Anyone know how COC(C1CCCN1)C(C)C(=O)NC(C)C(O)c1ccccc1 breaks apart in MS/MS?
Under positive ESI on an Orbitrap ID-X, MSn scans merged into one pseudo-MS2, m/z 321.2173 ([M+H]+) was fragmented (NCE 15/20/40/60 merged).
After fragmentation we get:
[91.0541, 30] = C7H7+
[95.0853, 11] = C7H11+
[115.0541, 37] = C9H7+
[117.0697, 41] = C9H9+
[134.0963, 100] = C9H12N+
[138.0913, 12] = C8H12NO+
[152.1070, 66] = C9H14NO+
[170.1176, 13] = C9H16NO2+
